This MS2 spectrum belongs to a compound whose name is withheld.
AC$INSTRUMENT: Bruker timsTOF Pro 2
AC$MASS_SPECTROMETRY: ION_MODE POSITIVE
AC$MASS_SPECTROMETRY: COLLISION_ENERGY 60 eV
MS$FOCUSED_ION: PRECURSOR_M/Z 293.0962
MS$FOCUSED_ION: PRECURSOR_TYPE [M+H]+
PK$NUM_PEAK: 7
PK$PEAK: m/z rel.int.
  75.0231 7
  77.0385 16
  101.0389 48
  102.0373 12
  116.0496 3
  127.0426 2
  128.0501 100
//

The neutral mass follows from [M+H]+ as 293.0962 - 1.0073 = 292.0889 Da.
Accurate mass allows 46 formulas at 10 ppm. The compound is C14H16N2O3S (+2.6 ppm, 8 rings plus double bonds).
Peak-by-peak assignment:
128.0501 C9H6N+, loss of C5H11NO3S
102.0373 C4H8NS+, loss of C10H9NO3
77.0385 C6H5+, loss of C8H12N2O3S; phenyl
Product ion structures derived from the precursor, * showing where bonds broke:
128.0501 *c1cccc2cccnc12
Identified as N-[(oxolan-2-yl)methyl]quinoline-8-sulfonamide (C14H16N2O3S); SMILES: C1CCOC1CNS(=O)(=O)c1cccc2cccnc12
